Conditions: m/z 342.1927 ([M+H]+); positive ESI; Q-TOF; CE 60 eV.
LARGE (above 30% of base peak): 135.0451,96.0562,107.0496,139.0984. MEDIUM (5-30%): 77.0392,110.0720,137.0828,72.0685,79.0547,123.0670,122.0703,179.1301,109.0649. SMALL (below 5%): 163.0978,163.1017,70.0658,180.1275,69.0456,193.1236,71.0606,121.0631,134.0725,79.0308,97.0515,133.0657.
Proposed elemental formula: C18H23N5O2
Structure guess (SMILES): Cc1ccc(C(=O)N2CCC(N(C)Cc3nccc(N)n3)C2)c(O)c1
